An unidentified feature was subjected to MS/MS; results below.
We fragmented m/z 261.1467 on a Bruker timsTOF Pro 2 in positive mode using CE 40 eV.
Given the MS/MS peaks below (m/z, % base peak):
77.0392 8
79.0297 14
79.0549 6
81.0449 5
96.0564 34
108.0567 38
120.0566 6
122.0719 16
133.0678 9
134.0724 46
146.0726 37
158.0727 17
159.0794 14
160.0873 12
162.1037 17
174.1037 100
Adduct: [M+H]+
Formula: C12H16N6O
Smiles: OC1(Cn2ccnn2)CCCN(c2ncccn2)C1
